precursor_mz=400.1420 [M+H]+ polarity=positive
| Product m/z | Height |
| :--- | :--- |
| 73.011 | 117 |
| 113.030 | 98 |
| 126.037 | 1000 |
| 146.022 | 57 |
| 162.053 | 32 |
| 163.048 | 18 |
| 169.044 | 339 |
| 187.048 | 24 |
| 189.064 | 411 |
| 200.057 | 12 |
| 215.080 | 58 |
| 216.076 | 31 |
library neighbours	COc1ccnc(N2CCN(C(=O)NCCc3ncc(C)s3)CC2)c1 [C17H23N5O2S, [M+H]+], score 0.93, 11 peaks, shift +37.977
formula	C17H20F3N5OS
smiles	C1CN(C(=O)NCCc2ncc(C)s2)CCN1c1ccc(C(F)(F)F)cn1
instrument	Bruker timsTOF Pro 2
collision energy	60 eV
ccs	189.8
